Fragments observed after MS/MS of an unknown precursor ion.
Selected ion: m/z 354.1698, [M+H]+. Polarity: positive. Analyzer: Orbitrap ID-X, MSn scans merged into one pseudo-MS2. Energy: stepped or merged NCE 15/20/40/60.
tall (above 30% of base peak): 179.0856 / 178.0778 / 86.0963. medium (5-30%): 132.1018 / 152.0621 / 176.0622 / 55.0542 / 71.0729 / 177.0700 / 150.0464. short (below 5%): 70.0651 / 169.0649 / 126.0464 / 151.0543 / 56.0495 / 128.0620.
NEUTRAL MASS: 353.1627
PRECURSOR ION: C21H24NO4+
FRAGMENTS: 179.0856 C14H11+; 178.0778 C14H10+; 152.0621 C12H8+; 132.1018 C6H14NO2+; 86.0963 C5H12N+
FORMULA: C21H23NO4
RDBE: 11
CLASS: Fluorenes
GROUPS: carboxylic acid, carbamate, benzene ring
NAME: Fmoc-N-Me-Val-OH
SMILES: CC(C)C(C(=O)O)N(C)C(=O)OCC1c2ccccc2-c2ccccc21
